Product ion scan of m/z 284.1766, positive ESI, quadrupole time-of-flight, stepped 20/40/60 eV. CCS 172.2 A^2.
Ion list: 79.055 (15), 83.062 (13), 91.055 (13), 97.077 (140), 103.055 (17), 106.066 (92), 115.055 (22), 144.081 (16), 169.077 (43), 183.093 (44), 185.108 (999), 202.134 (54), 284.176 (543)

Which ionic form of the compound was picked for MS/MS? [M+H]+. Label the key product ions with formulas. 202.134 C12H16N3+, 185.108 C12H13N2+, 183.093 C12H11N2+, 169.077 C11H9N2+, 106.066 C7H8N+, 97.077 C5H9N2+. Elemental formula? C17H21N3O. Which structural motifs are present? amide, benzene ring, imidazole. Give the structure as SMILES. Cn1ccnc1CC(NC(=O)C1CCC1)c1ccccc1.
